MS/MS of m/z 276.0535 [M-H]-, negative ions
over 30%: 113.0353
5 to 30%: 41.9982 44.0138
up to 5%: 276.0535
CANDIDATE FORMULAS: C11H8FN5O3 (-1.2 ppm), C6H17ClFN5S2 (+3.5 ppm), C13H12ClN3O2 (-3.7 ppm), C10H15NO6S (-4.4 ppm), C14H15NOS2 (+4.6 ppm); 21 CHNOPSFCl formulas within 5 ppm
FORMULA: C13H12ClN3O2
PRECURSOR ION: C13H11ClN3O2-
FRAGMENTS: 113.0353 C4H5N2O2-, 44.0138 CH2NO-, 41.9982 CNO-
DIAGNOSTIC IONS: 41.9982 = cyanate
SMILES: CN1C(=O)NC(Cc2c[nH]c3c(Cl)cccc23)C1=O
NAME: Necrostatin 2
INSTRUMENT: Orbitrap ID-X
COLLISION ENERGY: NCE 30
